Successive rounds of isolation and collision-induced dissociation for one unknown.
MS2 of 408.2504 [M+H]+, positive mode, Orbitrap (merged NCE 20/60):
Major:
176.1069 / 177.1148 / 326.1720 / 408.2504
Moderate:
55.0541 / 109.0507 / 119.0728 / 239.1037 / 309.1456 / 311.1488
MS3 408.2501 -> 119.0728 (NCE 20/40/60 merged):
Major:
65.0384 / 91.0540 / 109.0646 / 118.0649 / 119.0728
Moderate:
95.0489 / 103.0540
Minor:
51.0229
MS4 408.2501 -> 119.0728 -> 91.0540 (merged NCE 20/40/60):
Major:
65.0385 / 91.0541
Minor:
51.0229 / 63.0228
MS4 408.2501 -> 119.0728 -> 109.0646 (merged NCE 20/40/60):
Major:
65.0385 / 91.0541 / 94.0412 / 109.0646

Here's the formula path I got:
C22H30N7O+ -(C14H21N6O)-> C8H9N+ -(CH2N)-> C7H7+
- What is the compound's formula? C22H29N7O
- Class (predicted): Morpholines
- Candidate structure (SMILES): Cc1cc(N2CCOCC2)ccc1Nc1nc(NC2CCCCC2)c2[nH]cnc2n1
